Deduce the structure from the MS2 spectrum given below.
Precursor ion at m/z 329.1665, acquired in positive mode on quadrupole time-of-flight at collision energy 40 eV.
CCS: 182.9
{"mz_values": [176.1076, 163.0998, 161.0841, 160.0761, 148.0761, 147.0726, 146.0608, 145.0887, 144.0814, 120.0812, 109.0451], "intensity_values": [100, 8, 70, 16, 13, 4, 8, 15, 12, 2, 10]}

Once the [M+H]+ adduct is accounted for, M = 329.1665 - 1.0073 = 328.1592 Da.
Accurate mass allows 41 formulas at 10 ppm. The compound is C19H21FN2O2 (+1.6 ppm, 10 rings plus double bonds).
Diagnostic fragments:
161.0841 C10H11NO+, loss of C9H11FNO
160.0761 C10H10NO+, loss of C9H12FNO
148.0761 C9H10NO+, loss of C10H12FNO
145.0887 C10H11N+, loss of C9H11FNO2
109.0451 C7H6F+, loss of C12H16N2O2; fluorobenzyl
Assigned: N-[(4-fluorophenyl)methyl]-2-[(5-methoxy-2,3-dihydro-1H-inden-4-yl)amino]acetamide / C19H21FN2O2 / COc1ccc2c(c1NCC(=O)NCc1ccc(F)cc1)CCC2
